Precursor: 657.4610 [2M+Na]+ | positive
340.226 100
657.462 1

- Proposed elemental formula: C20H31NO2
- What's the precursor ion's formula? C40H62N2NaO4+
- Instrument: Bruker timsTOF Pro 2
- Collision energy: 20/40/60 eV combined
- CCS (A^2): 259.3
